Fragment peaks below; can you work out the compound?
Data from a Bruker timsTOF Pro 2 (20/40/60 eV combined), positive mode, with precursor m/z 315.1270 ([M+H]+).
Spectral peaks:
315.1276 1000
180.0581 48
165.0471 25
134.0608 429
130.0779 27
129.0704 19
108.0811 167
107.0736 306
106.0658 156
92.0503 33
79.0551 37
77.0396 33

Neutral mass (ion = [M+H]+): 315.1270 - 1.0073 = 314.1197 Da.
Candidates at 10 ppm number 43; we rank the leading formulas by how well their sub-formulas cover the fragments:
C13H16F2N4O3 +2.2 ppm, 100%
C18H19ClN2O +3.6 ppm, 100%
C17H19N2O2P +4.2 ppm, 100%
C16H15FN4O2 +5.8 ppm, 100%
C11H16ClFN8 +8.5 ppm, 100%
Fragment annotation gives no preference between C18H19ClN2O and C13H16F2N4O3; C18H19ClN2O is the formula (+3.6 ppm, RDBE 10).
Key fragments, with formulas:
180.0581 C10H11ClN+, loss of C8H9NO
134.0608 C8H8NO+, loss of C10H12ClN
108.0811 C7H10N+, loss of C11H10ClNO
107.0736 C7H9N+, loss of C11H11ClNO
106.0658 C7H8N+, loss of C11H12ClNO
92.0503 C6H6N+, loss of C12H14ClNO
79.0551 C6H7+, loss of C12H13ClN2O
77.0396 C6H5+, loss of C12H15ClN2O; phenyl
Each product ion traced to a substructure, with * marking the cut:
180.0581 *N1CCCC1c1ccc(Cl)cc1
134.0608 *C(=O)Cc1ccc(C)nc1
108.0811 *Cc1ccc(C)nc1
107.0736 *Cc1ccc(C)nc1
These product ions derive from Cc1ccc(CC(=O)N2CCCC2c2ccc(Cl)cc2)cn1, molecular formula C18H19ClN2O.
This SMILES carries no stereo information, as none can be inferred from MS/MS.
